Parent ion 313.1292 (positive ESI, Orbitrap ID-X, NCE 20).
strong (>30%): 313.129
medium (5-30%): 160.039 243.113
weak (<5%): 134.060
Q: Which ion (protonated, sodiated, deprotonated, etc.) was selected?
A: [M+H]+
Q: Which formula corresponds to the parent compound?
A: C16H16N4O3
Q: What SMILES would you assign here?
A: Cc1ccc2oc(C(=O)N3CCCCC3c3ncon3)cc2n1
